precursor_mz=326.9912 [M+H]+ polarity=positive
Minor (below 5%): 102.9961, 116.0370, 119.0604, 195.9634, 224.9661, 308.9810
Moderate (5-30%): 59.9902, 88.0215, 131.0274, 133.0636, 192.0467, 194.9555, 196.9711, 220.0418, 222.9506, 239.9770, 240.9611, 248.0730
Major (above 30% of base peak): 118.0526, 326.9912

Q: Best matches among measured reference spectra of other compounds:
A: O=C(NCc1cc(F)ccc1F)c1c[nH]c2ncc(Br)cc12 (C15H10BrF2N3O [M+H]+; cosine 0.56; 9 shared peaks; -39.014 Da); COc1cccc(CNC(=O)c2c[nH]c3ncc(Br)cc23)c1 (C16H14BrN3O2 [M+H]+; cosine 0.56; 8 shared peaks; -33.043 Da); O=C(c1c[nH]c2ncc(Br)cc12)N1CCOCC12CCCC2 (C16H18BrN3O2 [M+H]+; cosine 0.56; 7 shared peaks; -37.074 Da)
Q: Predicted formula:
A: C11H11BrN4OS
Q: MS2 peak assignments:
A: 308.9810 C11H10BrN4S+; 248.0730 C11H12N4OS+; 220.0418 C9H8N4OS+
Q: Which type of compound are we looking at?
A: Organosulfur compounds > Thioethers > Aryl thioethers
Q: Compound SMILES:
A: CCSc1nc(=O)c(-c2cc(Br)ccc2N)n[nH]1
Q: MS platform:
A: Orbitrap ID-X
Q: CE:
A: stepped or merged NCE 20/30/60
